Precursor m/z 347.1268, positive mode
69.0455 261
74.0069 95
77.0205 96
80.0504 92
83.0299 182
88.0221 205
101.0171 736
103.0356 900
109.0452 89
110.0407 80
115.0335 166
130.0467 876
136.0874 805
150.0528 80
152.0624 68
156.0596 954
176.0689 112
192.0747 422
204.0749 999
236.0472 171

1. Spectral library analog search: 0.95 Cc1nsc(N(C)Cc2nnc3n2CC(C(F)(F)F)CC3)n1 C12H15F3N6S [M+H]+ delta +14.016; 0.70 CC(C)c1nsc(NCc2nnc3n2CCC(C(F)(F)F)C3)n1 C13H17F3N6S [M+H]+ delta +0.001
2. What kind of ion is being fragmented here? [M+H]+
3. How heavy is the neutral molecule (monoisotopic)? 346.1188
4. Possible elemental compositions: C10H18F4N6OS (-1.1 ppm), C13H17F3N6S (+2.2 ppm), C22H18O4 (-2.8 ppm), C18H14N6O2 (+4.9 ppm), C17H18N2O6 (+8.8 ppm); 85 CHNOPSFCl formulas within 10 ppm
5. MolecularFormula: C13H17F3N6S
6. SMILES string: CCc1nsc(N(C)Cc2nnc3n2CC(C(F)(F)F)CC3)n1
7. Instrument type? Bruker timsTOF Pro 2
8. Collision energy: 60 eV
9. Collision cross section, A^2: 173.7
